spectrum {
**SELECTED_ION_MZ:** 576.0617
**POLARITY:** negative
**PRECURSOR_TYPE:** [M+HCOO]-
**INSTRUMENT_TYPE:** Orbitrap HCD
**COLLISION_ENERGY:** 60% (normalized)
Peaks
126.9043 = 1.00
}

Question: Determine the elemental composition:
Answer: C21H21F3IN3O2
Question: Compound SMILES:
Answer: O=C(c1ccc(F)c(F)c1Nc1ccc(I)cc1F)N1CC(O)(C2CCCCN2)C1
Question: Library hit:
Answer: Cobimetinib
